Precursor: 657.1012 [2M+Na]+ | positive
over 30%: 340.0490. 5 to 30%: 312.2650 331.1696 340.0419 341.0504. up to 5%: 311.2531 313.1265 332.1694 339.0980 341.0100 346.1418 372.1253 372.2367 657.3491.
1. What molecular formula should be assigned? C12H15NO7S
2. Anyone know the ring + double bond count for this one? 6
3. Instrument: Bruker timsTOF Pro 2
4. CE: stepped 20/40/60 eV
5. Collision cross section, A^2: 250.3
